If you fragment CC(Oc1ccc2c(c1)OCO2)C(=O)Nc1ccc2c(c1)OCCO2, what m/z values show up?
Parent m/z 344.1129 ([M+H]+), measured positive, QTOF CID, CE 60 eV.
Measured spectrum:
<pre>
67.0419, int 123
77.0387, int 185 "C6H5+"
79.0542, int 122 "C6H7+"
91.0545, int 297 "C7H7+"
94.0652, int 100 "C6H8N+"
95.0368, int 1000 "C5H5NO+"
106.0654, int 76 "C7H8N+"
107.0492, int 153 "C7H7O+"
119.0496, int 76 "C8H7O+"
122.0608, int 303 "C7H8NO+"
135.0445, int 117 "C8H7O2+"
149.0604, int 91 "C9H9O2+"
150.0566, int 125 "C8H8NO2+"
151.0635, int 374 "C8H9NO2+"
161.0606, int 77 "C10H9O2+"
163.0758, int 352
178.0870, int 195 "C10H12NO2+"
</pre>
Collision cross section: 184.2
